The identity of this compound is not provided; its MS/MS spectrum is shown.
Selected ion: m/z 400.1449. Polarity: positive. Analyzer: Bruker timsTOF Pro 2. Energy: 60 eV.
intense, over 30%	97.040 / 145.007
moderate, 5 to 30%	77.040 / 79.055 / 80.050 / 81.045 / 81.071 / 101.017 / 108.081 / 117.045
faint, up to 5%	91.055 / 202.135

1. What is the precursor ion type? [M+H]+
2. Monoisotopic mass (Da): 399.1365
3. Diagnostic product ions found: 77.040 = phenyl
4. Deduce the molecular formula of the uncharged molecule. C19H21N5O3S
5. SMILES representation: Cn1nccc1S(=O)(=O)N1CC2CCCC2(c2nc(-c3ccccc3)no2)C1
